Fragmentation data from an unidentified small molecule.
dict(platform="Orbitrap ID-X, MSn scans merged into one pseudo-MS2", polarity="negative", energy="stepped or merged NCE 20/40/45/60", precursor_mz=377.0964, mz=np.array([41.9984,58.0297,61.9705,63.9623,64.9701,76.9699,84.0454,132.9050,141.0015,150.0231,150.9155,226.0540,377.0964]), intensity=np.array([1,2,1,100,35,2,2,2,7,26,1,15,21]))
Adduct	[M-H]-
Neutral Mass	378.1050
Formula	C18H19FN2O4S
Smiles	Cc1cc(NC(=O)c2cccc(S(=O)(=O)NC3CCOC3)c2)ccc1F
